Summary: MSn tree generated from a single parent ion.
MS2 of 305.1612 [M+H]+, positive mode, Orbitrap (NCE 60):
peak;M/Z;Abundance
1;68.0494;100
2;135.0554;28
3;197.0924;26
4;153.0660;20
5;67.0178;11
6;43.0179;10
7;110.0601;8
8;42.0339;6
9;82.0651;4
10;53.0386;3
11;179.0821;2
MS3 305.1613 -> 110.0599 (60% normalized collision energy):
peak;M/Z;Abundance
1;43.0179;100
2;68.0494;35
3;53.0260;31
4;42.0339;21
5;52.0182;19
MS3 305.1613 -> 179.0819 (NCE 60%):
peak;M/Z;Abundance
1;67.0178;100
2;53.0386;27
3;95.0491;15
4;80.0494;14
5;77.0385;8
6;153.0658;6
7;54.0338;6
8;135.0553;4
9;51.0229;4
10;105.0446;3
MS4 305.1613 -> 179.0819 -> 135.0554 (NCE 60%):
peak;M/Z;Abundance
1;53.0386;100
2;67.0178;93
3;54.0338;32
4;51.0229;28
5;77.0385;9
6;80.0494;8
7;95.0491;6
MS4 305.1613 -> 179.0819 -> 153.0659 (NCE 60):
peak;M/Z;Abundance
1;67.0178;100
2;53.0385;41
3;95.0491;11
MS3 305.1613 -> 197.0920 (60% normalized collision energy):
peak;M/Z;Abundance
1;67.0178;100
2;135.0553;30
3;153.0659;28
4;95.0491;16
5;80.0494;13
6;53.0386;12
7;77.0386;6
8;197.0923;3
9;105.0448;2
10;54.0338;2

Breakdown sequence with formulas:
C15H21N4O3+ -(C9H13N3O2)-> C6H8NO+
C15H21N4O3+ -(C6H10N2O)-> C9H11N2O2+ -(C2H4O)-> C7H7N2O+
C15H21N4O3+ -(C6H10N2O)-> C9H11N2O2+ -(C2H2)-> C7H9N2O2+
Assigned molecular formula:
C15H20N4O3
Structure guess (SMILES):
Cc1noc(C)c1CNC(=O)c1n[nH]c2c1CC(C)OC2C
